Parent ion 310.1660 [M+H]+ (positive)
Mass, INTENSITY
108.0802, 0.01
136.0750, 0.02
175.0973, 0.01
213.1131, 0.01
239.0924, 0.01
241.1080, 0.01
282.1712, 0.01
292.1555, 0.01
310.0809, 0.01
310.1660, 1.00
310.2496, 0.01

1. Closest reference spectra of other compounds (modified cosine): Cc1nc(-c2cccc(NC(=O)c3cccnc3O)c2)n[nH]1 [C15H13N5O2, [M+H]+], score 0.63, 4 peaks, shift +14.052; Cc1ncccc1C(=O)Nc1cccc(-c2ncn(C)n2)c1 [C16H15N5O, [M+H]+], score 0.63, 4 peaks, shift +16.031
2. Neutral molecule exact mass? 309.1590
3. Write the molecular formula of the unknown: C17H19N5O
4. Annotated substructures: tertiary amine, benzene ring, pyrrolidine, pyrimidine
5. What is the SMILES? Cc1cccc(-c2nc3nc(CN4CCCC4)cc(=O)n3[nH]2)c1
6. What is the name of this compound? 2-(3-METHYLPHENYL)-5-[(PYRROLIDIN-1-YL)METHYL]-4H,7H-[1,2,4]TRIAZOLO[1,5-A]PYRIMIDIN-7-ONE
7. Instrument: Orbitrap ID-X
8. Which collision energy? NCE 20
